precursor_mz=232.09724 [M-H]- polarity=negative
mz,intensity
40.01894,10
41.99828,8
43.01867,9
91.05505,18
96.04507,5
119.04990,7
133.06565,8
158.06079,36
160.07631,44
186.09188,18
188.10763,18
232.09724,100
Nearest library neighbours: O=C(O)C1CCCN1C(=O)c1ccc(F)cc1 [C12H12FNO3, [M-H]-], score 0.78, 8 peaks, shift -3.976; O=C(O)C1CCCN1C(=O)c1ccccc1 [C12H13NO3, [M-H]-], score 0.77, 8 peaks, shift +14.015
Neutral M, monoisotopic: 233.1052
Molecular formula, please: C13H15NO3
Elemental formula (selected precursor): C13H14NO3-
Annotated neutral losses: CO2 (carbon dioxide) to 188.10763; CH2O2 (formic acid (or H2O + CO)) to 186.09188
What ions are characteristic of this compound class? 41.99828 = cyanate
Rings/DBs: 7
What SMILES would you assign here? Cc1cccc(C(=O)N2CCCC2C(=O)O)c1
Name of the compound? (2R)-1-(3-methylbenzoyl)pyrrolidine-2-carboxylic acid
Which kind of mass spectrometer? Orbitrap ID-X, MSn scans merged into one pseudo-MS2
Which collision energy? stepped or merged NCE 20/30/40/60
